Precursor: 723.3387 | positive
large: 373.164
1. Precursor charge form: [2M+Na]+
2. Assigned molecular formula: C20H22N4O2
3. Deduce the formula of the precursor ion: C40H44N8NaO4+
4. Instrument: Bruker timsTOF Pro 2
5. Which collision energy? 20 eV
6. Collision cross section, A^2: 267.4
